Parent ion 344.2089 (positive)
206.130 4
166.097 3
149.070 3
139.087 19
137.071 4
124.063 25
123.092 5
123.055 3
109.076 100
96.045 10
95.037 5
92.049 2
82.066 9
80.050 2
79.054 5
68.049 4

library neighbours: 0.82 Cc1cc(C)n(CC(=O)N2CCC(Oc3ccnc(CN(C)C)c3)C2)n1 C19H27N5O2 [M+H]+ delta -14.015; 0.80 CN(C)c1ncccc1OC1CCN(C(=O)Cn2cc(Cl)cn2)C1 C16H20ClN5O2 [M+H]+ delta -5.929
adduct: [M+H]+
formula: C18H25N5O2
smiles: Cc1cc(C)n(CC(=O)N2CCC(Oc3cccnc3N(C)C)C2)n1
instrument: Bruker timsTOF Pro 2
collision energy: 60 eV
ccs: 171.7
